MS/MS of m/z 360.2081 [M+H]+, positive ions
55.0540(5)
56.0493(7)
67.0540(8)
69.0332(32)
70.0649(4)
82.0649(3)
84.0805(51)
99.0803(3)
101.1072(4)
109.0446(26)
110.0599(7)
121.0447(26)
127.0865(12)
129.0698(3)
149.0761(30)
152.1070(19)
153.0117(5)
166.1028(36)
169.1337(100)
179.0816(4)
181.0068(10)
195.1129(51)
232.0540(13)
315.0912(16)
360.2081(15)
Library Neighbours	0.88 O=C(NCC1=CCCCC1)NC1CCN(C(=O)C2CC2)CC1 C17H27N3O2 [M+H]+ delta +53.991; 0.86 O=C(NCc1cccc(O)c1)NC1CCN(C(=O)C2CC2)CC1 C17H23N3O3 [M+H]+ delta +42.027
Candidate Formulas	C20H26FN3O2 (-0.2 ppm), C11H28F2N7O2P (-0.5 ppm), C10H24F3N9O2 (+0.9 ppm), C18H31FNO3P (-4.8 ppm); 19 CHNOPSFCl formulas within 5 ppm
Formula	C20H26FN3O2
Fragments	195.1129 C10H15N2O2+; 169.1337 C9H17N2O+; 84.0805 C5H10N+
Diagnostic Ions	109.0446 = fluorobenzyl; 84.0805 = tetrahydropyridinium (piperidine type)
Smiles	O=C(NCC1(c2ccc(F)cc2)CC1)NC1CCN(C(=O)C2CC2)CC1
Instrument	Orbitrap ID-X
Collision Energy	merged NCE 15/20/30/60
